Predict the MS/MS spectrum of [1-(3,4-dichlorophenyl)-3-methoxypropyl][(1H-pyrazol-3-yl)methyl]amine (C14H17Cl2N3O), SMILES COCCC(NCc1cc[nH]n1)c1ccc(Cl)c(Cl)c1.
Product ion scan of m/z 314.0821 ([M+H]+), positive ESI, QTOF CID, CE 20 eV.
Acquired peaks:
- Large, 30-100%: 81.045 [C4H5N2+], 98.072 [C4H8N3+], 158.977 [C7H5Cl2+], 172.992 [C8H7Cl2+], 187.008 [C9H9Cl2+], 314.083 [C14H18Cl2N3O+]
- Medium, 5-30%: 184.992 [C9H7Cl2+], 217.019 [C10H11Cl2O+]
